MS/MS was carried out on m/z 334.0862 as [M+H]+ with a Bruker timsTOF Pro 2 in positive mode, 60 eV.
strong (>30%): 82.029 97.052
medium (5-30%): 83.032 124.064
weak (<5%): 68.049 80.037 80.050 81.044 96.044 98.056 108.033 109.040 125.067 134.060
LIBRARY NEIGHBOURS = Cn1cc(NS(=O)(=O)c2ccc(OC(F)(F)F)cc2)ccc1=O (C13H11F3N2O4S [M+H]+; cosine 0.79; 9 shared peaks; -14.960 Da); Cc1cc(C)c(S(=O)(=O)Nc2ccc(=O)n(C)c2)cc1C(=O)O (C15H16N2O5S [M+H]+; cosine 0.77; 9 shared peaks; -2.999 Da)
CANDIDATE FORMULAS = C9H21Cl2N5O2S (-1.1 ppm), C15H15N3O4S (+1.8 ppm), C18H11F4NO (+3.7 ppm), C11H15N3O9 (-5.7 ppm), C13H14F3N3O2S (+9.1 ppm); 76 CHNOPSFCl formulas within 10 ppm
FORMULA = C15H15N3O4S
GROUPS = lactam, methoxy, sulfonamide, benzene ring, pyridine
SMILES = O=S(=O)(Nc1cncc(OC)c1)c1ccc2c(c1)CCC(=O)N2
